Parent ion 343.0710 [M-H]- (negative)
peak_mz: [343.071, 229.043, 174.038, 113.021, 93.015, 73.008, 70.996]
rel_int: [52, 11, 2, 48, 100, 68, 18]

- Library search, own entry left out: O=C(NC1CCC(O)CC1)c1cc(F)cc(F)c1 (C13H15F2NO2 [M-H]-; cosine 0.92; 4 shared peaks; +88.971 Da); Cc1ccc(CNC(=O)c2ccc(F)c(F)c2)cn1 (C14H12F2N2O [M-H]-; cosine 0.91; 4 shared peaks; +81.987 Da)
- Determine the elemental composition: C18H14F2N2OS
- Fragmentation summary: 229.043 C12H9N2OS-; 113.021 C6H3F2-; 93.015 C6H2F-; 73.008 C6H-
- Chemical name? 3,5-DIFLUORO-N-{[4-(4-METHYL-1,3-THIAZOL-2-YL)PHENYL]METHYL}BENZAMIDE
- Can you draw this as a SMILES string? Cc1csc(-c2ccc(CNC(=O)c3cc(F)cc(F)c3)cc2)n1
- Instrument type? Orbitrap ID-X, MSn scans merged into one pseudo-MS2
- Energy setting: NCE 20/40/45/60 merged
